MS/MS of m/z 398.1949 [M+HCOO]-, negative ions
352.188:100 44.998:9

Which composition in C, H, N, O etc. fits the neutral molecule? C18H23N7O
Major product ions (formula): 352.188 C18H22N7O-
Anyone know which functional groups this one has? amide, benzene ring, pyrazole
What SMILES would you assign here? CCc1c(C(=O)Nc2cccc(-c3nnnn3C)c2)cnn1C(C)(C)C
Which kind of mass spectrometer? Orbitrap ID-X
Energy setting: NCE 20
